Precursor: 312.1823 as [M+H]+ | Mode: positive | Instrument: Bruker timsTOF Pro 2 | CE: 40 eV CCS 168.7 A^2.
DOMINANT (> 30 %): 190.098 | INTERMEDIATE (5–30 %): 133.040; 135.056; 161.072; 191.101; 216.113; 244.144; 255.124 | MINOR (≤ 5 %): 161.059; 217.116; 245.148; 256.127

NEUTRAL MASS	311.1746
PRECURSOR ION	C17H22N5O+
FORMULA	C17H21N5O
RDBE	10
GROUPS	amide; aniline nitrogen; pyridine; piperidine; imidazole
SMILES	C=CCNC(=O)c1ccc(N2CCC(n3ccnc3)CC2)nc1
NAME	6-[4-(1H-imidazol-1-yl)piperidin-1-yl]-N-(prop-2-en-1-yl)pyridine-3-carboxamide
